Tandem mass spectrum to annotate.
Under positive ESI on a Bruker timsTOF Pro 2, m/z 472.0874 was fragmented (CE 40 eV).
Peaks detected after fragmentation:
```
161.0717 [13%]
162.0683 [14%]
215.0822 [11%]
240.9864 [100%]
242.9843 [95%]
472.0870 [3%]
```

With [M+H]+ as the ion type, we get M = 472.0874 - 1.0073 = 471.0801.
Elemental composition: C22H22BrN3O4, +1.6 ppm, RDBE 13.
Identify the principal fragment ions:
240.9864 C10H10BrO2+, loss of C12H13N3O2
215.0822 C12H11N2O2+, loss of C10H12BrNO2
161.0717 C9H9N2O+, loss of C13H14BrNO3
Fragments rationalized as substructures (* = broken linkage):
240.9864 *C(C)c1cc2c(cc1Br)OCCO2
215.0822 *C(=O)CCn1cnc2c(C)cccc2c1=O
161.0717 *n1cnc2c(C)cccc2c1=O
Answer: C22H22BrN3O4, Cc1cccc2c(=O)n(CCC(=O)NC(C)c3cc4c(cc3Br)OCCO4)cnc12
